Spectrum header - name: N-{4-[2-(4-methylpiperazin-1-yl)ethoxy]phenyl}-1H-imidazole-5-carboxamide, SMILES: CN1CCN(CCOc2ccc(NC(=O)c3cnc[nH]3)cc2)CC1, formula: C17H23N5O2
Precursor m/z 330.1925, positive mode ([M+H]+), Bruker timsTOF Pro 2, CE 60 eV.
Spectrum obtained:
# M/Z, Abundance, assignment
95.0240, 100, C4H3N2O+
130.0648, 47, C9H8N+
185.0709, 46, C11H9N2O+
103.0542, 43, C8H7+
91.0540, 42, C7H7+
84.0806, 35, C5H10N+
156.0684, 28, C10H8N2+
89.0384, 27, C7H5+
119.0497, 23, C8H7O+
104.0493, 23, C7H6N+
98.0835, 22, C5H10N2+
116.0496, 21, C8H6N+
70.0647, 21, C4H8N+
97.0768, 19, C5H9N2+
157.0752, 19, C10H9N2+
90.0462, 14, C7H6+
Ion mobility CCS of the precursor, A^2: 173.2
